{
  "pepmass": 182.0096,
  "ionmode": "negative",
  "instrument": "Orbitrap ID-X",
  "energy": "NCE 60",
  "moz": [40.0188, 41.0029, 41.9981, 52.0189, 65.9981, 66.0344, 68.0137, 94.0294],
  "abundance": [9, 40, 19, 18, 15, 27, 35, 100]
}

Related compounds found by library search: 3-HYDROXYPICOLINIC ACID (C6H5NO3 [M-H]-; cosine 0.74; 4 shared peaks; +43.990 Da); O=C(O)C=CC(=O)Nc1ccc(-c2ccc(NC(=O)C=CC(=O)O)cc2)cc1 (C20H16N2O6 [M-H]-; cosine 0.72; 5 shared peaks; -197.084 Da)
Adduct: [M-H]-
Determine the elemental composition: C7H5NO5
Predicted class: Pyridines and derivatives / Pyridinecarboxylic acids and derivatives
Which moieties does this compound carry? carboxylic acid; pyridine
Structure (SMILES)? c1c(C(=O)O)[nH]c(C(=O)O)cc1=O
Proposed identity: Chelidamic acid
